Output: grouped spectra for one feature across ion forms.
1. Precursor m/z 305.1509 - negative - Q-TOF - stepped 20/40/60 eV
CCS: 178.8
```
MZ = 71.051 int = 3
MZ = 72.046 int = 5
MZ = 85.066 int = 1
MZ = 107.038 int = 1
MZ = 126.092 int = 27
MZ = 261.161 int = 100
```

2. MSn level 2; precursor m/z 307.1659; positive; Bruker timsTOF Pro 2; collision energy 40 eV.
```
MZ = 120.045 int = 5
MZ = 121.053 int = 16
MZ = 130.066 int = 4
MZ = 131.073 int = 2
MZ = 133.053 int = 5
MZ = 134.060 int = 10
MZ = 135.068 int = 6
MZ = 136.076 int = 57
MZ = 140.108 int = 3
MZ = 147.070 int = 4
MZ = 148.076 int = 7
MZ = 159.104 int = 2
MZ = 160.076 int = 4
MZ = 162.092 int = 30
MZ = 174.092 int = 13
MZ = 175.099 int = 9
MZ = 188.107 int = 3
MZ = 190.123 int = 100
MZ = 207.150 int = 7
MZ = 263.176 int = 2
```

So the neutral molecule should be 306.1582 from 305.1509 as [M-H]-; 306.1586 from 307.1659 as [M+H]+.
- what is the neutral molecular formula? C16H22N2O4
- Fragment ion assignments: from the [M+H]+ precursor, 190.123 C12H16NO+, 174.092 C11H12NO+, 162.092 C10H12NO+, 136.076 C8H10NO+, 121.053 C7H7NO+
- Inferred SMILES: COc1ccccc1N1CCC(NC(=O)C(C)C(=O)O)CC1
